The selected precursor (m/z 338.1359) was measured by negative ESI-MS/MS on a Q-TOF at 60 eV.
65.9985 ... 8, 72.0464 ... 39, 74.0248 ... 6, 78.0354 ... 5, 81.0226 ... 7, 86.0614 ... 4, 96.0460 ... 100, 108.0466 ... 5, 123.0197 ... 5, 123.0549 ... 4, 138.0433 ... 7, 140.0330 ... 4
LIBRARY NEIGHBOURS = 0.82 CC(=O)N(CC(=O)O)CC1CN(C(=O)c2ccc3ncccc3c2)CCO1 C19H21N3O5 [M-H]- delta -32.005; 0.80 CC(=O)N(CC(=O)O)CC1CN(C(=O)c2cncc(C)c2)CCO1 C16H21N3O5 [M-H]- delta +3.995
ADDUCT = [M-H]-
NEUTRAL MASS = 339.1430
FORMULA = C15H21N3O6
PRECURSOR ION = C15H20N3O6-
FRAGMENTS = 96.0460 C5H6NO-, 72.0464 C3H6NO-, 65.9985 C3NO-
SMILES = CC(=O)N(CC(=O)O)CC1CN(C(=O)c2c(C)noc2C)CCO1
